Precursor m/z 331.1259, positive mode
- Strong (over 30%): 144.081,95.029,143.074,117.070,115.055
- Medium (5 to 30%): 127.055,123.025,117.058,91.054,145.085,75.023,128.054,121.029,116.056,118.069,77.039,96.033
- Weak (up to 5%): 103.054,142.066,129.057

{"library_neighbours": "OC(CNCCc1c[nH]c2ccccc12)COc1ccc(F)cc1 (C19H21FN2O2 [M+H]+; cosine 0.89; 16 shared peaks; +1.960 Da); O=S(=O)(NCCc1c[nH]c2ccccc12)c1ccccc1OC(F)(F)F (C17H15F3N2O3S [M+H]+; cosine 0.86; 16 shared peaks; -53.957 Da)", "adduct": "[M+H]+", "candidate_formulas": "C9H19FN4O8 (-0.2 ppm), C15H17F3N2O3 (-1.5 ppm), C18H16F2N2O2 (+1.9 ppm), C14H22ClF3O3 (-7.1 ppm); 66 CHNOPSFCl formulas within 10 ppm", "formula": "C18H16F2N2O2", "fragments": "123.025 C7H4FO+; 115.055 C9H7+; 95.029 C6H4F+", "diagnostic_ions": "77.039 = phenyl", "rdbe": "11", "smiles": "O=C(NCCc1c[nH]c2ccccc12)c1ccccc1OC(F)F", "instrument": "Bruker timsTOF Pro 2", "collision_energy": "60 eV", "ccs": "168.9"}
